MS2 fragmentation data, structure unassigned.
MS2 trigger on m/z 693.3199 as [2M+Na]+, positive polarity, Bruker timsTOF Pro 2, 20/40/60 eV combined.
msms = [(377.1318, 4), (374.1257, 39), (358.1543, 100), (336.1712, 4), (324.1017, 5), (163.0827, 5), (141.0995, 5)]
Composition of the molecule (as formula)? C17H22FN3O3
Functional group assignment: amide, methoxy, urea, benzene ring, aryl fluoride
Structure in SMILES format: COc1cccc(F)c1C(C)NC(=O)N1CC(NC(=O)C2CC2)C1
